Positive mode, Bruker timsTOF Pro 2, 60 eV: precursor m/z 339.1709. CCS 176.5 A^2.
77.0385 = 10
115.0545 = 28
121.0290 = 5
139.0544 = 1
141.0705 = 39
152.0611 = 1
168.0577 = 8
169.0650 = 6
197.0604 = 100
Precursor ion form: [M+H]+. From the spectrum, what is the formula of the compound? C20H22N2O3. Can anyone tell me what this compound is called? (7R,8aS)-2-(2-phenoxybenzoyl)-octahydropyrrolo[1,2-a]pyrazin-7-ol. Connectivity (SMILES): O=C(c1ccccc1Oc1ccccc1)N1CCN2CC(O)CC2C1.
